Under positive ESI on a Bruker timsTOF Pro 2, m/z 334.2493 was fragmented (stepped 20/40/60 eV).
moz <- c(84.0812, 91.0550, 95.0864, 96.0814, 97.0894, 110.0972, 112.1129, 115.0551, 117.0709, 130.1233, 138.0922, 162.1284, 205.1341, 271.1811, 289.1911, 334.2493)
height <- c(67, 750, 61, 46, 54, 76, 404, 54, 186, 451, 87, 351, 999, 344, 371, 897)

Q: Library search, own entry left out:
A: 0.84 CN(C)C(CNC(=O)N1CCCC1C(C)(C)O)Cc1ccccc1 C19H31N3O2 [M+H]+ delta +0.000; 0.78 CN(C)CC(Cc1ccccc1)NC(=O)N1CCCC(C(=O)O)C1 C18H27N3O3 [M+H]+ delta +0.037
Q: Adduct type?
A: [M+H]+
Q: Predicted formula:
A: C19H31N3O2
Q: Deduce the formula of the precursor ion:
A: C19H32N3O2+
Q: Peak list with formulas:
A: 289.1911 C17H25N2O2+, 205.1341 C12H17N2O+, 130.1233 C7H16NO+, 112.1129 C7H14N+, 91.0550 C7H7+
Q: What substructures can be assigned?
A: alcohol; tertiary amine; urea; benzene ring; pyrrolidine
Q: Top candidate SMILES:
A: CN(C)CC(Cc1ccccc1)NC(=O)N1CCCC1C(C)(C)O
Q: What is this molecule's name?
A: N-[1-(dimethylamino)-3-phenylpropan-2-yl]-2-(2-hydroxypropan-2-yl)pyrrolidine-1-carboxamide
